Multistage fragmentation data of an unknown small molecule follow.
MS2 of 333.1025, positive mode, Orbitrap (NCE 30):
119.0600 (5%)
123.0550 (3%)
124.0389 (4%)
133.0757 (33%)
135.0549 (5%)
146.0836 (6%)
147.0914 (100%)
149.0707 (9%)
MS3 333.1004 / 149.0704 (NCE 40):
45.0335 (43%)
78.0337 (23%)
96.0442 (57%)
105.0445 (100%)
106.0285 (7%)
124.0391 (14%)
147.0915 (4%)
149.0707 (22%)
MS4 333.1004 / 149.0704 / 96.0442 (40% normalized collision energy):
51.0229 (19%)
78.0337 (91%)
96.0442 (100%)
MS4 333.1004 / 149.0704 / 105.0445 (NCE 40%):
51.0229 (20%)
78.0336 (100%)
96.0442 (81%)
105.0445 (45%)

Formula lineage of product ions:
C15H17N4O3S+, minus C7H8N2O2S gives C8H9N2O+, minus C3H3N gives C5H6NO+
C15H17N4O3S+, minus C7H8N2O2S gives C8H9N2O+, minus C2H4O gives C6H5N2+
Adduct: [M+H]+
What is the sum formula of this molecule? C15H16N4O3S
Annotated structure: CN1c2ccccc2N(CCNC(=O)c2ccccn2)S1(=O)=O
